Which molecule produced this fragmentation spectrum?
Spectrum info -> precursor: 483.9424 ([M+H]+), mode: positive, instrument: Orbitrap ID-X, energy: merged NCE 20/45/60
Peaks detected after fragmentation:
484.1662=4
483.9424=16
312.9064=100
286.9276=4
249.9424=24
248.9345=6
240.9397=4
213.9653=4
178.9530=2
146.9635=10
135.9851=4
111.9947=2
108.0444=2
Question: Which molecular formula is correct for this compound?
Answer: C18H11Cl2N3O3S3
Question: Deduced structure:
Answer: CS(=O)(=O)c1ccc(NC(=O)c2cc(C#N)c(Sc3c(Cl)cncc3Cl)s2)cc1
